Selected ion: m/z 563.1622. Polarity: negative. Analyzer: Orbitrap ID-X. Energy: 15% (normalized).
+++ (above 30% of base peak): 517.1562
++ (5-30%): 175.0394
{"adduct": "[M+HCOO]-", "formula": "C22H30O14", "fragments": "517.1562 C22H29O14-, 175.0394 C10H7O3-", "class": "Phenylpropanoids and polyketides > Cinnamic acids and derivatives > Hydroxycinnamic acids and derivatives", "np_class": "Shikimates and Phenylpropanoids / Phenylpropanoids (C6-C3)", "groups": "ester; phenol; alcohol; methoxy; glycoside; benzene ring", "smiles": "C(O)C1OC(CO)(OC2OC(CO)C(O)C(O)C2O)C(OC(=O)C=Cc2ccc(O)c(OC)c2)C1O", "name": "Sibiricose A5", "reported_from": "Polygala tenuifolia, Polygala sibirica, among others"}
